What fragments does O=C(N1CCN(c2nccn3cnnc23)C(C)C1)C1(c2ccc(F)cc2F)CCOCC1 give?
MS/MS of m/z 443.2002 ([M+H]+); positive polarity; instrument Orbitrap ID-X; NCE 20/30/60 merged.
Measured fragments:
strong (>30%): 127.035 [C7H5F2+] 197.077 [C11H11F2O+] 219.135 [C10H15N6+]
medium (5-30%): 141.051 [C8H7F2+] 153.051 [C9H7F2+] 162.078 [C7H8N5+] 164.043 [C10H6F2+] 167.067 [C10H9F2+] 179.067 [C11H9F2+] 443.200 [C22H25F2N6O2+]
weak (<5%): 121.051 [C5H5N4+] 135.067 139.036 [C8H5F2+] 169.046 [C9H7F2O+] 176.093 [C8H10N5+]
